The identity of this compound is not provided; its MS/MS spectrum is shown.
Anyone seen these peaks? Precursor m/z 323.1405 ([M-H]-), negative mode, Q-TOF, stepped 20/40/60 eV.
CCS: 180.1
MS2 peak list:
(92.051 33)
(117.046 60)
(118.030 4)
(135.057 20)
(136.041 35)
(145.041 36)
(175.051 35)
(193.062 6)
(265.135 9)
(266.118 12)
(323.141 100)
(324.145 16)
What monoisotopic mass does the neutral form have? 324.1474. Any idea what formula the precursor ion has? C19H19N2O3-. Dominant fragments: 266.118 C17H16NO2-, 175.051 C9H7N2O2-, 145.041 C8H5N2O-, 136.041 C7H6NO2-, 92.051 C6H6N-. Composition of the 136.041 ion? C7H6NO2-. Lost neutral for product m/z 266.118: C2H3NO. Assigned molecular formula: C19H20N2O3. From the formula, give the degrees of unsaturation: 11. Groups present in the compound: amide, benzene ring. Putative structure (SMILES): NC(=O)COc1ccccc1C(=O)NC1CCc2ccccc2C1. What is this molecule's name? 2-(carbamoylmethoxy)-N-(1,2,3,4-tetrahydronaphthalen-2-yl)benzamide.
